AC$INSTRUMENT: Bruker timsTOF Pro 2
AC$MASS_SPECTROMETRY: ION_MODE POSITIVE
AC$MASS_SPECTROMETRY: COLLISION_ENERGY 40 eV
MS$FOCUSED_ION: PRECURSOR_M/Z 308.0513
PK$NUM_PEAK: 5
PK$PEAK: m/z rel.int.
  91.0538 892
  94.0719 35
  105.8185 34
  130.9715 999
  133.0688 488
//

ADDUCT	[M+H]+
NEUTRAL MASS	307.0434
CANDIDATE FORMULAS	C10H11F2N3O4S (+0.6 ppm), C15H14ClNO2S (+2.1 ppm), C10H8F3N3O5 (+7.9 ppm), C7H13Cl2F2N5O2 (+8.4 ppm), C8H19ClNO5PS (+9.8 ppm); 74 CHNOPSFCl formulas within 10 ppm
FORMULA	C15H14ClNO2S
FRAGMENTS	130.9715 C5H4ClS+; 91.0538 C7H7+
GROUPS	amide; alcohol; benzene ring; thiophene; aryl chloride
SMILES	O=C(Cc1ccc(Cl)s1)NC1c2ccccc2CC1O
